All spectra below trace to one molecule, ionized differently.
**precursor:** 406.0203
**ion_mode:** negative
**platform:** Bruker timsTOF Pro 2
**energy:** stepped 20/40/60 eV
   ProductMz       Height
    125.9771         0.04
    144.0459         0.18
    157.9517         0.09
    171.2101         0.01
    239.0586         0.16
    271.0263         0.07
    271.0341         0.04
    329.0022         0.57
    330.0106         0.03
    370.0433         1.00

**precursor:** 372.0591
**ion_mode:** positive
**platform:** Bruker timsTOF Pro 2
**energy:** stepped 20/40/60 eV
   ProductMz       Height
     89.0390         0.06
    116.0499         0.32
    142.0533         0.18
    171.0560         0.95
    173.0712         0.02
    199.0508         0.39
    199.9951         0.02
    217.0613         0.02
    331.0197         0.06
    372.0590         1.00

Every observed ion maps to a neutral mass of 371.0509 from 406.0203 as [M+Cl]-, 371.0518 from 372.0591 as [M+H]+.
FORMULA	C16H13N5O2S2
FRAGMENTS	from the [M+H]+ precursor, 331.0197 C13H9N5O2S2+, 199.0508 C11H7N2O2+, 171.0560 C10H7N2O+, 142.0533 C9H6N2+
SMILES	C=CCSc1nnc(NC(=O)c2nn(-c3ccccc3)ccc2=O)s1
